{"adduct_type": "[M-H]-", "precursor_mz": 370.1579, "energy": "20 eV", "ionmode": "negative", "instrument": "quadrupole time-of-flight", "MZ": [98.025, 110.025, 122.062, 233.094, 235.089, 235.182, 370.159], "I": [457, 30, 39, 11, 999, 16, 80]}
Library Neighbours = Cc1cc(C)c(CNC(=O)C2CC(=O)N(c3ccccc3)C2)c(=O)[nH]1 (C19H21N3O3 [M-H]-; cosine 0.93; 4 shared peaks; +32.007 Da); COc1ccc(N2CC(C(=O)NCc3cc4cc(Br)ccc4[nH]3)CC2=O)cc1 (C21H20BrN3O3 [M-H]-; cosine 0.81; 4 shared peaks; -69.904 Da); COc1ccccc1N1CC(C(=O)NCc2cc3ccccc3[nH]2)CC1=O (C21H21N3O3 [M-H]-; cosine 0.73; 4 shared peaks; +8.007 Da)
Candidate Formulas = C20H22FN3O3 (+1.8 ppm), C17H26FN3O3S (-7.3 ppm), C14H27ClFN3O5 (+7.7 ppm), C19H30ClNO2S (-9.2 ppm); 71 CHNOPSFCl formulas within 10 ppm
Formula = C20H22FN3O3
Fragments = 235.089 C12H12FN2O2-, 122.062 C7H8NO-, 110.025 C5H4NO2-, 98.025 C4H4NO2-
Smiles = Cc1cc(C)c(CNC(=O)C2CC(=O)N(c3ccc(C)c(F)c3)C2)c(=O)[nH]1
